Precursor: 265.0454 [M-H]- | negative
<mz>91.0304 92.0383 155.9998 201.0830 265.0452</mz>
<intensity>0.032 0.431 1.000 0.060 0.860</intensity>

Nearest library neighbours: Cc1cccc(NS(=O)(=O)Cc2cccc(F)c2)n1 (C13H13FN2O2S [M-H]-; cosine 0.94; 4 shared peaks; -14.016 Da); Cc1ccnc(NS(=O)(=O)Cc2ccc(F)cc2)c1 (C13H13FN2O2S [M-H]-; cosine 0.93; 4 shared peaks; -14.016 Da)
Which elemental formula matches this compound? C12H11FN2O2S
Key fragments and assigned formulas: 155.9998 C5H4N2O2S-, 92.0383 C5H4N2-, 91.0304 C5H3N2-
Identify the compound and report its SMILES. O=S(=O)(Cc1ccc(F)cc1)Nc1cccnc1
MS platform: Bruker timsTOF Pro 2
Collision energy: 20 eV
CCS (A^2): 153.6
